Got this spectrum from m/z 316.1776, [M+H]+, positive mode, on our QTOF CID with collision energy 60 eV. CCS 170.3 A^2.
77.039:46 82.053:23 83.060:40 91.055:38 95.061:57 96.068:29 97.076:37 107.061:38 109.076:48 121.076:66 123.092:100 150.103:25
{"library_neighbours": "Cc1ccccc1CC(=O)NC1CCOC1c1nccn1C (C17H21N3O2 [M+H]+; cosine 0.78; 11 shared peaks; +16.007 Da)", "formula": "C16H21N5O2", "precursor_ion": "C16H22N5O2+", "groups": "amide; imidazole; alkyne", "smiles": "C#CCCC1(CCC(=O)NC2CCOC2c2nccn2C)N=N1"}
